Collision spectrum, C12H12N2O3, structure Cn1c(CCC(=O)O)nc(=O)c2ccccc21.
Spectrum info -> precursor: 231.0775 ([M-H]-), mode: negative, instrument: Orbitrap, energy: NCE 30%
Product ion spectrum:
41.9981 16
54.0344 4
92.0500 7
132.0449 2
145.0401 9
158.0479 5
172.0635 23
187.0869 100
204.0532 11
